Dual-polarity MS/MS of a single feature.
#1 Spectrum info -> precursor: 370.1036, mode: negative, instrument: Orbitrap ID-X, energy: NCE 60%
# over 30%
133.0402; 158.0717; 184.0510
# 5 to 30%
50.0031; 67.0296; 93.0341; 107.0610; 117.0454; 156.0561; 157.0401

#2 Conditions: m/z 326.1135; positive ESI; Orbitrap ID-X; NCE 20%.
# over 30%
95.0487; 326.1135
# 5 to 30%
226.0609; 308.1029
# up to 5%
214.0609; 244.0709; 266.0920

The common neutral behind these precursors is 325.1054 from 370.1036 as [M+HCOO]-, 325.1062 from 326.1135 as [M+H]+.
formula	C17H15N3O4
fragments	from the [M+HCOO]- precursor, 184.0510 C10H6N3O-; 158.0717 C9H8N3-; 157.0401 C9H5N2O-; 67.0296 C3H3N2-; 50.0031 C3N-
smiles	Cc1ccc(CC(=O)Nc2cccc(-n3ccc(C(=O)O)n3)c2)o1
